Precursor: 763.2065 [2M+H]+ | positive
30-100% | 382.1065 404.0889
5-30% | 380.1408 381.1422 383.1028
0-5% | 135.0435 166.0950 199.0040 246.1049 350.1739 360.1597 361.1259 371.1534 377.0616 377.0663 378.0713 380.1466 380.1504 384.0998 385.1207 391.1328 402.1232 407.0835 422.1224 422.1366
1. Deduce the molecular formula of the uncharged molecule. C16H19N3O6S
2. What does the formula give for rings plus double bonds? 9
3. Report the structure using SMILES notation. c1(CC)nnc(C2CN(S(=O)(=O)c3ccc4c(c3)OCCO4)CCO2)o1
4. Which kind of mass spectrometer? Bruker timsTOF Pro 2
5. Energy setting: 40 eV
6. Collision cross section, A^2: 267.8
